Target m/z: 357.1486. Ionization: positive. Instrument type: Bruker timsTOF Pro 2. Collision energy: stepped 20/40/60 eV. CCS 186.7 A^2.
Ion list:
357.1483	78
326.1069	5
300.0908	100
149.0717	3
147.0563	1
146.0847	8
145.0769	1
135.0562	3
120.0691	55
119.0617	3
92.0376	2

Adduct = [M+H]+
Formula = C19H21ClN4O
Groups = amide; tertiary amine; aniline nitrogen; benzene ring; pyridine; piperazine; aryl chloride
Smiles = C1CN(C)CCN1c1cc(C(=O)N2CCc3ccc(Cl)cc32)ccn1
